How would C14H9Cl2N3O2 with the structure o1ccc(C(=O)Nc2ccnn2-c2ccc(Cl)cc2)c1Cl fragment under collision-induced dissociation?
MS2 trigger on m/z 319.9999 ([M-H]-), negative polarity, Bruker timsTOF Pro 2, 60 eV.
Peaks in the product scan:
# Major [above 30% of base peak]
65.0037 [C4HO-], 100.9797 [C4H2ClO-]
# Moderate [5-30%]
89.0145, 113.0139, 115.0296, 139.0322, 151.0068, 190.0158 [C9H5ClN3-]
Collision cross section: 166.8
